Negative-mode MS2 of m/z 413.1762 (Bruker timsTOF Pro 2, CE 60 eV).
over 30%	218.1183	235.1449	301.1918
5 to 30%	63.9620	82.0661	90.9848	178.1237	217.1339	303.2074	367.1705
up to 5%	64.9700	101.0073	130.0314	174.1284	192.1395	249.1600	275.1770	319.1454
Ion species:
[M+HCOO]-
Formula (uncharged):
C18H28N2O4S
Proposed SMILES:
O=C(CNC(=O)C12CC3CC(CC(C3)C1)C2)NCC1CCS(=O)(=O)C1
Which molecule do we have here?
2-[(adamantan-1-yl)formamido]-N-[(1,1-dioxo-1lambda6-thiolan-3-yl)methyl]acetamide
